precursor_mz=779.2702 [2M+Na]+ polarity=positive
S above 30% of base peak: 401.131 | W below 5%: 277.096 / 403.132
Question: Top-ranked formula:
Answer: C22H22N2O2S
Question: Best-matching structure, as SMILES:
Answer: CC1c2ccsc2CCN1C(=O)CNC(=O)Cc1cccc2ccccc12
Question: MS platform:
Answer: Bruker timsTOF Pro 2
Question: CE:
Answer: 60 eV
Question: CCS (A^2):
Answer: 270.3
